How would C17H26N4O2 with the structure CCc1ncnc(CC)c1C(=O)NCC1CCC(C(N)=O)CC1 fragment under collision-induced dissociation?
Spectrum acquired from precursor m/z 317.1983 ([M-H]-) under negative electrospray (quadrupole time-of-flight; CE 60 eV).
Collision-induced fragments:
105.0434 (int. 30)
106.0532 (int. 62) C6H6N2-
107.0619 (int. 999) C6H7N2-
133.0757 (int. 225) C8H9N2-
135.0938 (int. 52) C8H11N2-
